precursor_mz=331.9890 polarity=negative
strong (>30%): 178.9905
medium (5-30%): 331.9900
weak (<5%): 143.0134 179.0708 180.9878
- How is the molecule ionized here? [M-H]-
- Give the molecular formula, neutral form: C16H9Cl2NO3
- Major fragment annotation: 178.9905 C9H4ClO2-
- Structure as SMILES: O=C(Nc1ccccc1Cl)c1cc(=O)c2cc(Cl)ccc2o1
- Which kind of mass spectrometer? Bruker timsTOF Pro 2
- CE: 20 eV
- CCS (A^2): 173.1
